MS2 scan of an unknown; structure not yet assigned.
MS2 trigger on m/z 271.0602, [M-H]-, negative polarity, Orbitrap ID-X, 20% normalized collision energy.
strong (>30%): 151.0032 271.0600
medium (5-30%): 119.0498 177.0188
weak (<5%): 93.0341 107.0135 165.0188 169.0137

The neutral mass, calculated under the [M-H]- assumption, is 271.0602 + 1.0073 = 272.0675 Da.
The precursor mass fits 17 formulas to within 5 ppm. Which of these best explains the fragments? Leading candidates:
C9H13N4O4P +0.1 ppm, 98%
C8H9FN6O4 +2.0 ppm, 98%
C13H14F2O2S -2.9 ppm, 100%
C15H12O5 -3.7 ppm, 100%
Rather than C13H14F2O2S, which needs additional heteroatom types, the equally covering C15H12O5 is selected (-3.7 ppm, RDBE 10).
Top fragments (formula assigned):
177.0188 C9H5O4-, loss of C6H6O
151.0032 C7H3O4-, loss of C8H8O
119.0498 C8H7O-, loss of C7H4O4
93.0341 C6H5O-, loss of C9H6O4
Q: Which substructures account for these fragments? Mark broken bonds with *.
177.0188 *C1CC(=O)c2c(O)cc(O)cc2O1
151.0032 *Oc1cc(O)cc(O)c1C(*)=O
119.0498 *CC(*)c1ccc(O)cc1
93.0341 *c1ccc(O)cc1
Compound: naringenin. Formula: C15H12O5. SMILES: O=C1CC(c2ccc(O)cc2)Oc2cc(O)cc(O)c21.
What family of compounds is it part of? Flavonoids / Flavans
